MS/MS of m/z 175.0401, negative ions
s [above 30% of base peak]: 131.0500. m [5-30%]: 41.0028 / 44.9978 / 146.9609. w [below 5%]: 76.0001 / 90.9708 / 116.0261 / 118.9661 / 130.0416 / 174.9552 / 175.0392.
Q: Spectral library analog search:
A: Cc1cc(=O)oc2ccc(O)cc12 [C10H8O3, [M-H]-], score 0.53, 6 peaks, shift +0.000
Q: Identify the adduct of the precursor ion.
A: [M-H]-
Q: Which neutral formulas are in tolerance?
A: C10H8O3 (+0.2 ppm), C8H10F2S (+1.4 ppm)
Q: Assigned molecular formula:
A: C10H8O3
Q: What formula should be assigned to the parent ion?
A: C10H7O3-
Q: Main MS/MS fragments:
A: 131.0500 C9H7O-, 44.9978 CHO2-
Q: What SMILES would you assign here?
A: Cc1cccc2cc(C(=O)O)oc12
Q: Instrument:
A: Orbitrap ID-X
Q: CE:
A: stepped or merged NCE 15/20/60
